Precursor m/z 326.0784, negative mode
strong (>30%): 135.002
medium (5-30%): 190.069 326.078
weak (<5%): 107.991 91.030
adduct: [M-H]-
neutral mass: 327.0853
formula: C14H15F2N3O2S
smiles: s1c(C(=O)NCC2(O)CCC(F)(F)CC2)nc2cccnc12
instrument: Bruker timsTOF Pro 2
collision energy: 20/40/60 eV combined
ccs: 174.1
